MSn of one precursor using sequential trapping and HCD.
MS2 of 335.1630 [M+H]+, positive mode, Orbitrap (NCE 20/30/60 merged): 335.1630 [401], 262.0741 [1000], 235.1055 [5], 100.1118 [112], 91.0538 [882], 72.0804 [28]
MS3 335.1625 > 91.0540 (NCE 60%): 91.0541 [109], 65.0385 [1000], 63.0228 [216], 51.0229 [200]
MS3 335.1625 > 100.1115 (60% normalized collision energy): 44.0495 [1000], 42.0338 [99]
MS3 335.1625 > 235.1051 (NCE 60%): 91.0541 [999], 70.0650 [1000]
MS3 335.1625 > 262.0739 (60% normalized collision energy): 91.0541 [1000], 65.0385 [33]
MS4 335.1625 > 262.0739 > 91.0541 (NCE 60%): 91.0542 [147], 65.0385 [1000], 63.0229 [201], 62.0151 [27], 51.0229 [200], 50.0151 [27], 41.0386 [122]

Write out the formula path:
C17H24ClN4O+ -(C10H17ClN4O)-> C7H7+
C17H24ClN4O+ -(C11H10ClN3O)-> C6H14N+
C17H24ClN4O+ -(C4H11N)-> C13H13ClN3O+ -(C6H6ClN3O)-> C7H7+
1. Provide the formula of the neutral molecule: C17H23ClN4O
2. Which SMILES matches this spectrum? CCN(CC)CCn1ncc(NCc2ccccc2)c(Cl)c1=O
